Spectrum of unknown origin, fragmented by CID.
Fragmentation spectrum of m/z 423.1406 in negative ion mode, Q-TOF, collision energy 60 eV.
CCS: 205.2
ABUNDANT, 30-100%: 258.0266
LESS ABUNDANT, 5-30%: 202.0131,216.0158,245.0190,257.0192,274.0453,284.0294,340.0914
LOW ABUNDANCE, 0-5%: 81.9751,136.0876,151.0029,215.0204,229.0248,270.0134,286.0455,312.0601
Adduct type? [M-H]-. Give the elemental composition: C21H21FN6OS. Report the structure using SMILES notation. Cc1nc(C2CCCN(Cc3nc4cc(-c5ccc(F)cc5)sc4c(=O)[nH]3)C2)n[nH]1.
